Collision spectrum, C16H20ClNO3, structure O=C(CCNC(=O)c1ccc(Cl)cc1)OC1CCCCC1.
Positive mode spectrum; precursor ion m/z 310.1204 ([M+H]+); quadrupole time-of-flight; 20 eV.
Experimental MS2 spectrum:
210.0317=100
228.0426=67
138.9955=37
168.0213=13
72.0442=7
CCS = 179.6
